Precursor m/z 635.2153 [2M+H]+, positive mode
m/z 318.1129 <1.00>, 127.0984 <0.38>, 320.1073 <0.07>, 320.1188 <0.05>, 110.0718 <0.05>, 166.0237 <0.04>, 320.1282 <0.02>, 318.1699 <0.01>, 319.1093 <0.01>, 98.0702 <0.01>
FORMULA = C15H16ClN5O
FRAGMENTS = 127.0984 C5H11N4+, 110.0718 C5H8N3+
NAME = 2-(6-chloro-1H-indol-3-yl)-N-[(4,5-dimethyl-4H-1,2,4-triazol-3-yl)methyl]acetamide
SMILES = Cc1nnc(CNC(=O)Cc2c[nH]c3cc(Cl)ccc23)n1C
INSTRUMENT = Bruker timsTOF Pro 2
COLLISION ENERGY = 20/40/60 eV combined
CCS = 228.3
